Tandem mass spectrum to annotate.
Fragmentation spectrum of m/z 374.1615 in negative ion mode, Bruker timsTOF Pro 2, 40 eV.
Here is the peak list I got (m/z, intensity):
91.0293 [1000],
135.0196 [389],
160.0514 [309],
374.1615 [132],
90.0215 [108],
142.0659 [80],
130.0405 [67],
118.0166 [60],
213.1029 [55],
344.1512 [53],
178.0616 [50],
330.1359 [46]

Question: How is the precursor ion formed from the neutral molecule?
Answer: [M-H]-
Question: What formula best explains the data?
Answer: C21H21N5O2
Question: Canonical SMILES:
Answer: Cc1nn(-c2ccccc2)c(C)c1C1COCCN1C(=O)c1ccc(C#N)[nH]1
